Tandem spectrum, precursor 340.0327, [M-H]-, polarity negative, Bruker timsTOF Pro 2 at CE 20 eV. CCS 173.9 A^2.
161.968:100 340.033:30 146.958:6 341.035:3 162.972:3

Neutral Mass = 341.0392
Candidate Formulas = C14H15NO5S2 (+2.4 ppm), C9H13ClF5N3OS (+3.4 ppm), C9H7F4N5O5 (+4.8 ppm), C15H8FN5O2S (+5.0 ppm); 108 CHNOPSFCl formulas within 10 ppm
Formula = C14H15NO5S2
Fragments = 161.968 C4H4NO2S2-; 146.958 C4H3O2S2-
Smiles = COc1ccc(C(CC(=O)O)NS(=O)(=O)c2ccsc2)cc1
Name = 3-(4-methoxyphenyl)-3-(thiophene-3-sulfonamido)propanoic acid
